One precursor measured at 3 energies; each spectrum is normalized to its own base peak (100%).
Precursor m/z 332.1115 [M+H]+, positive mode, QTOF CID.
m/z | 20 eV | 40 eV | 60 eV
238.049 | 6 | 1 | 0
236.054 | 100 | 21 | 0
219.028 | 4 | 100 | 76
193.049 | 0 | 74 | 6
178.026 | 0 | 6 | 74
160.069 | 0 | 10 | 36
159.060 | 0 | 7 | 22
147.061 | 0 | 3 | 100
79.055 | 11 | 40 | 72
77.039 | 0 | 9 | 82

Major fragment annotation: 236.054 C12H11FNOS+, 219.028 C12H8FOS+, 193.049 C11H10FS+, 77.039 C6H5+. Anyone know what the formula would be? C18H18FNO2S. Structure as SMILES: Cc1sc(C(=O)NC2C=CC(CO)C2)cc1-c1ccc(F)cc1. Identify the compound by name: 4-(4-fluorophenyl)-N-[(1S,4R)-4-(hydroxymethyl)cyclopent-2-en-1-yl]-5-methylthiophene-2-carboxamide.
